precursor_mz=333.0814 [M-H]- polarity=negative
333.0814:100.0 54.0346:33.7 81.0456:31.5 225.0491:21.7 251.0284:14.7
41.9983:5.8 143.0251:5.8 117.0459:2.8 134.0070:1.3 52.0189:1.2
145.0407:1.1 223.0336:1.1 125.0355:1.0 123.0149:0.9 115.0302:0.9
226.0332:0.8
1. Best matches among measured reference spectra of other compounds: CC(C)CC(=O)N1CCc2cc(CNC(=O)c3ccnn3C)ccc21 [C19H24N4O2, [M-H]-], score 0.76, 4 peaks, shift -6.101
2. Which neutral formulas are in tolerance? C18H14N4OS (-0.5 ppm), C16H16FN2O3P (+1.3 ppm), C9H20ClFN4O4S (+2.7 ppm), C12H17Cl2FN6 (+3.3 ppm); 43 CHNOPSFCl formulas within 5 ppm
3. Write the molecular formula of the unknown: C18H14N4OS
4. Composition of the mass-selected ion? C18H13N4OS-
5. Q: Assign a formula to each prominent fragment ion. 251.0284 C14H7N2OS-; 225.0491 C13H9N2S-; 81.0456 C4H5N2-
6. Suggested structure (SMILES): Cn1nccc1C(=O)Nc1ccc(-c2nc3ccccc3s2)cc1
7. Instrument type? Orbitrap ID-X, MSn scans merged into one pseudo-MS2
8. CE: NCE 20/40/45/60 merged
